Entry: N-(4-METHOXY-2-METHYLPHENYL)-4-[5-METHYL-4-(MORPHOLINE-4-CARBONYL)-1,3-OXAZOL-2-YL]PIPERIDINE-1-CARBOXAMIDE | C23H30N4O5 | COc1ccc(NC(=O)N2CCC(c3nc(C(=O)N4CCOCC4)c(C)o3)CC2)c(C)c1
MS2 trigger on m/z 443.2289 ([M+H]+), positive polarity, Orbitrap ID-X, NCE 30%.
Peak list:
# TALL
221.0925 [C11H13N2O3+] / 306.1452 [C15H20N3O4+]
# MEDIUM
239.1029 / 280.1662 [C14H22N3O3+]
